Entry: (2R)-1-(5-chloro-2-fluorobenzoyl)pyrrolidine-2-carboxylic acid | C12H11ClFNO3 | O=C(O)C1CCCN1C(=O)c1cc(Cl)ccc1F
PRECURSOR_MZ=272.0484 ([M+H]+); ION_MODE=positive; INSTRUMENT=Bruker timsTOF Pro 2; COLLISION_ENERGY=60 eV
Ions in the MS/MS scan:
+++ [over 30%] at m/z 108.985,128.991 [C6H3ClF+],156.986 [C7H3ClFO+].
++ [5 to 30%] at m/z 74.015 [C6H2+].
+ [up to 5%] at m/z 111.024,147.002.
Ion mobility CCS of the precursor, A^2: 154.3
